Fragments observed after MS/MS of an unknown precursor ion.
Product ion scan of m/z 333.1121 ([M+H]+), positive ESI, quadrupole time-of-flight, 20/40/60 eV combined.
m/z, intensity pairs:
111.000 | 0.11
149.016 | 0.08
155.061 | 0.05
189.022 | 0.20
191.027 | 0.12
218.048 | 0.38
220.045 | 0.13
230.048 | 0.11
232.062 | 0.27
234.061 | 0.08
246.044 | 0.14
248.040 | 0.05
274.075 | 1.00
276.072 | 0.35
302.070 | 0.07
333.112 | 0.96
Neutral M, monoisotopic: 332.1040
Proposed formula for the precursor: C16H18ClN4O2+
For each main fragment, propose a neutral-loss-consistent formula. 274.075 C14H13ClN3O+, 246.044 C12H9ClN3O+, 218.048 C11H9ClN3+, 189.022 C10H6ClN2+, 111.000 C6H4Cl+
Elemental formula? C16H17ClN4O2
What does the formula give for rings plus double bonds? 10
Elucidated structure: CNC(=O)C1CN(c2ccc(-c3ccccc3Cl)nn2)CCO1
